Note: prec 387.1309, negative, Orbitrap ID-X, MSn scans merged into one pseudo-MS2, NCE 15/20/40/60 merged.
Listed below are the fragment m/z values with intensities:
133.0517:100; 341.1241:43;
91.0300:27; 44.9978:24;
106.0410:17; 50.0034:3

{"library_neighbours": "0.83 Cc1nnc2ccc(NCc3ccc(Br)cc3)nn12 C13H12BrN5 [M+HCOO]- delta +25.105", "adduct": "[M+HCOO]-", "formula": "C17H18N4O4", "fragments": "341.1241 C17H17N4O4-, 133.0517 C6H5N4-", "neutral_losses": "CH2O2 (formic acid from the adduct) to 341.1241", "rdbe": "11", "class": "Nucleosides, nucleotides, and analogues > Pyrrolopyrimidine nucleosides and nucleotides", "smiles": "c12ncnc(N)c1ccn2C1OC(C(O)c2ccccc2)C(O)C1O"}
